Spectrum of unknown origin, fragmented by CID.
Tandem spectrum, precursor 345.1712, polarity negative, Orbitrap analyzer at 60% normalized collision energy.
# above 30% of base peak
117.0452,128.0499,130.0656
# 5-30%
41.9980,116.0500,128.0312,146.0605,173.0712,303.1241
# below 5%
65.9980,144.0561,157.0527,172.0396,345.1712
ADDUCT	[M-H]-
DIAGNOSTIC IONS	41.9980 = cyanate
FORMULA	C21H22N4O
GROUPS	amide, benzene ring, indole, imidazole
SMILES	CC(C)n1cnc2cc(CNC(=O)Cc3c[nH]c4ccccc34)ccc21
NAME	2-(1H-INDOL-3-YL)-N-{[1-(PROPAN-2-YL)-1H-1,3-BENZODIAZOL-5-YL]METHYL}ACETAMIDE
